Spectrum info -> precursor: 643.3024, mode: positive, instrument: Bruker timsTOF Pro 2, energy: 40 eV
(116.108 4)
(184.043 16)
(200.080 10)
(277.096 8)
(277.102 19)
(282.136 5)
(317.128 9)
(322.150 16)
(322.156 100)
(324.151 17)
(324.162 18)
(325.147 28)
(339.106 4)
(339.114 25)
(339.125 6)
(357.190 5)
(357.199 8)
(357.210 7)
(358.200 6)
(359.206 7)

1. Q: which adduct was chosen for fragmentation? [2M+H]+
2. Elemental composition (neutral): C19H19N3O2
3. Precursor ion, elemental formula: C38H39N6O4+
4. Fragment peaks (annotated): 322.156 C19H20N3O2+; 277.096 C17H13N2O2+; 200.080 C11H10N3O+
5. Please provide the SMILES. c1(C(=O)N(C)C)cn(-c2ccccc2)nc1-c1ccc(OC)cc1
6. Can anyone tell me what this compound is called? 3-(4-methoxyphenyl)-N,N-dimethyl-1-phenyl-1H-pyrazole-4-carboxamide
